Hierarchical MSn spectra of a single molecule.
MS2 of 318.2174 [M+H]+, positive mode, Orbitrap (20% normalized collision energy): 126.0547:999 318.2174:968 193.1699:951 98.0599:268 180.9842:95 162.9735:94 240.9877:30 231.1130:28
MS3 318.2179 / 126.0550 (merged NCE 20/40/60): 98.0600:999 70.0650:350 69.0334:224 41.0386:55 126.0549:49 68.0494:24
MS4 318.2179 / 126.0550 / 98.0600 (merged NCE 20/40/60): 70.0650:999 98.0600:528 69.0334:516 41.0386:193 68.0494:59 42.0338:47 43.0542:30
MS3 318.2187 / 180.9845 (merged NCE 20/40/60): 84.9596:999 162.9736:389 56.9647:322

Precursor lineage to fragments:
C18H28N3O2+, minus C12H20N2 gives C6H8NO2+, minus CO gives C5H8NO+
Which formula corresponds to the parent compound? C18H27N3O2
Propose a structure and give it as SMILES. O=C1CCCN1CC(=O)N1N=C2CCCCC2C12CCCCC2
